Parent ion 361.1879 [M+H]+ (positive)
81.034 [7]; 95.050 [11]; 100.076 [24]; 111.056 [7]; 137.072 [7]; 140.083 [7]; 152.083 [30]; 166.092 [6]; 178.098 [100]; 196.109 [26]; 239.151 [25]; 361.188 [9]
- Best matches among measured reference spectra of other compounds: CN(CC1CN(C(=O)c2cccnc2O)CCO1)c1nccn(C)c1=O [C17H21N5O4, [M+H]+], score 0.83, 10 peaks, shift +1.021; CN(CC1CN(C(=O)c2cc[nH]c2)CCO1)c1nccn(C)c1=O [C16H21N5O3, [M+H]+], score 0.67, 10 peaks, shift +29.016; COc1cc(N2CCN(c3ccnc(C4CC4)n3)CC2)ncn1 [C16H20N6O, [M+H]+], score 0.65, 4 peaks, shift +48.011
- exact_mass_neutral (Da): 360.1798
- What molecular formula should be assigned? C18H24N4O4
- Precursor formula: C18H25N4O4+
- Main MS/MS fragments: 196.109 C9H14N3O2+; 178.098 C9H12N3O+; 152.083 C7H10N3O+
- Fragment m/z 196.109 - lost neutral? C9H11NO2
- Sum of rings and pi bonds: 9
- Substructures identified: amide, morpholine, furan
- SMILES: CN(CC1CN(C(=O)CCc2ccoc2)CCO1)c1nccn(C)c1=O
- Name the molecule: 3-[({4-[3-(furan-3-yl)propanoyl]morpholin-2-yl}methyl)(methyl)amino]-1-methyl-1,2-dihydropyrazin-2-one
- Instrument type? Bruker timsTOF Pro 2
- Energy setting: 40 eV
- CCS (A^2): 178.2
